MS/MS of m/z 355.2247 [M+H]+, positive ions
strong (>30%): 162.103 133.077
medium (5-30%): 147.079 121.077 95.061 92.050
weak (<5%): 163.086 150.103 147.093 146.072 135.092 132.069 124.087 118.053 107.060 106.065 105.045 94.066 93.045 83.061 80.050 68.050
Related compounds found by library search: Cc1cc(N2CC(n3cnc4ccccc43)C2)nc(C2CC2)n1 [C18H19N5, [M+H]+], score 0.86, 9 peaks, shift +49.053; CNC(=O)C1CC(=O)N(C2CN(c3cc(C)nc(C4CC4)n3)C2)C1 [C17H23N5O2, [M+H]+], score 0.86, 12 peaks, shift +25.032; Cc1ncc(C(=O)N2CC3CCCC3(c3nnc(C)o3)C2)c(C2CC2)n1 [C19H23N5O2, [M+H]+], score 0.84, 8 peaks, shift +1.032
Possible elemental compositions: C16H35O6P (+0.8 ppm), C19H26N6O (+1.7 ppm), C17H36FO2PS (+4.7 ppm), C23H30O3 (-5.8 ppm), C16H36ClN2O2P (-8.1 ppm); 35 CHNOPSFCl formulas within 10 ppm
What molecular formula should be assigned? C19H26N6O
Major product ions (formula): 162.103 C9H12N3+; 133.077 C8H9N2+; 121.077 C7H9N2+
SMILES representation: Cc1cc(NCC2CCC(=O)N(C)C2c2cnn(C)c2)nc(C2CC2)n1
Instrument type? Bruker timsTOF Pro 2
CE: 60 eV
Collision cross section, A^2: 190.8
